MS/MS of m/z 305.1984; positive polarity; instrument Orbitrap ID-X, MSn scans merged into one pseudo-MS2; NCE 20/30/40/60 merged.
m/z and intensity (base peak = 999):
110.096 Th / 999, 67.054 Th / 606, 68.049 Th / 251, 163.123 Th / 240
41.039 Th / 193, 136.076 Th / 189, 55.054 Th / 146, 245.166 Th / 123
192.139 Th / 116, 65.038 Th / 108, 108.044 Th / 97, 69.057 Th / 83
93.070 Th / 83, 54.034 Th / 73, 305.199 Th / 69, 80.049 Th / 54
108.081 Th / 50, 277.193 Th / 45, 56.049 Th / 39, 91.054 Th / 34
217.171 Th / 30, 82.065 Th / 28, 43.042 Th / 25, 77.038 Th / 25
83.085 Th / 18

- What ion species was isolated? [M+H]+
- Suggest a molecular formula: C16H24N4O2
- Predicted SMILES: COCc1cn(C2CC3CCC(C2)N3C(=O)C2CCC2)nn1
